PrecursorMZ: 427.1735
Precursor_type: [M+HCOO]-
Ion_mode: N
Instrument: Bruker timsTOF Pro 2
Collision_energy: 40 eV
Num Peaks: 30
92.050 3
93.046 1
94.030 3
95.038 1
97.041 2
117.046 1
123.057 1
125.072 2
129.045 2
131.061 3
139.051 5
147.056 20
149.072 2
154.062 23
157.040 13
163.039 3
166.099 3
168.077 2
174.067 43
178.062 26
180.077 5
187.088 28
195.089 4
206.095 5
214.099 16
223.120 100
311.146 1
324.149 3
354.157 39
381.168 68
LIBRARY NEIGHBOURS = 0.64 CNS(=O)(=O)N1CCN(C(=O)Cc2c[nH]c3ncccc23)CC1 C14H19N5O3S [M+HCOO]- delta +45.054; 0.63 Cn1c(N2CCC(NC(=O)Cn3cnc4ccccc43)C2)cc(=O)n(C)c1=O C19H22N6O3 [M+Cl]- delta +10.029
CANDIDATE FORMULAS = C19H22N6O3 (-0.1 ppm), C16H26ClF3N4O (+1.5 ppm), C13H23N10O2P (+2.6 ppm), C10H25F3N6O6 (-9.1 ppm); 87 CHNOPSFCl formulas within 10 ppm
FORMULA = C19H22N6O3
GROUPS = amide; pyridine; pyrrolidine; pyrazole; pyrimidine
SMILES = Cn1c(N2CCC(NC(=O)Cc3cnn4ccccc34)C2)cc(=O)n(C)c1=O
